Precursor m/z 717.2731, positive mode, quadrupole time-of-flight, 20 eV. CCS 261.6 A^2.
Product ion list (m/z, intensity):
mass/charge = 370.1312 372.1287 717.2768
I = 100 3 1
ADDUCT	[2M+Na]+
FORMULA	C16H21N5O2S
RDBE	9
